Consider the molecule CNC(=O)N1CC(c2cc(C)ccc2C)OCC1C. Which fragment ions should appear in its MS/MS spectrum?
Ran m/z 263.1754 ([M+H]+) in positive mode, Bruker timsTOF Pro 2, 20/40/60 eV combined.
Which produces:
mass/charge = 91.055 105.070 115.054 116.062 118.066 119.086 129.070 130.075 131.085 132.083 133.091 146.097 147.105 148.113 188.144 206.155 263.176
int = 12 5 6 7 3 14 4 5 17 7 12 3 8 26 3 100 7
annotation = [C7H7+] [C8H9+] [C9H7+] [C9H8+] - [C9H11+] [C10H9+] [C5H10N2O2+] [C10H11+] [C9H10N+] [C9H11N+] [C10H12N+] [C10H13N+] [C10H14N+] [C13H18N+] [C13H20NO+] [C15H23N2O2+]
